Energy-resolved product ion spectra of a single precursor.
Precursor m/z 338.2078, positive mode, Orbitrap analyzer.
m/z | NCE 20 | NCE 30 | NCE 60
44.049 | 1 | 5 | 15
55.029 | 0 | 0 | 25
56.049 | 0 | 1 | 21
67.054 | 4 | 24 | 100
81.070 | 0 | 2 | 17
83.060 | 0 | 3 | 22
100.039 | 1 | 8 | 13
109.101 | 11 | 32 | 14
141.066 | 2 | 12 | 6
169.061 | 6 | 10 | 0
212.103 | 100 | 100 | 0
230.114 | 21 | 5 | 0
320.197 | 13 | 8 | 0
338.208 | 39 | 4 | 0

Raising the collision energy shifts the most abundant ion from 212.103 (C9H14N3O3+) to 67.054 (C5H7+).
{"adduct": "[M+H]+", "formula": "C17H27N3O4", "smiles": "CCc1noc(COCC(=O)N2CCOC3(CCCCCC3)C2)n1"}
